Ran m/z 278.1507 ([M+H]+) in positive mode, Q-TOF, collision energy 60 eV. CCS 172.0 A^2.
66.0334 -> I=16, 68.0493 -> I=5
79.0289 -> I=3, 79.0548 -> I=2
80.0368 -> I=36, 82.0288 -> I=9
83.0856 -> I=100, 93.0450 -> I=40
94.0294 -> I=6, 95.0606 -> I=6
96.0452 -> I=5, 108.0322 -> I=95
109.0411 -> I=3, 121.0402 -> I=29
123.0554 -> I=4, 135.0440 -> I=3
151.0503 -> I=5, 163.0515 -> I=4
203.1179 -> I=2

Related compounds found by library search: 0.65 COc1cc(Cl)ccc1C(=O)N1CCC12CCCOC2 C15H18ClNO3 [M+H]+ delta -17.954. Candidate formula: C14H19N3O3. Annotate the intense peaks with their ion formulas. 121.0402 C6H5N2O+; 108.0322 C5H4N2O+; 93.0450 C5H5N2+; 83.0856 C6H11+; 66.0334 C4H4N+. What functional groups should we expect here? amide; methoxy; pyridine. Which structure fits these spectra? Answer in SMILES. n1cc(NC(=O)C2CCCCC2)cc(C(N)=O)c1OC.
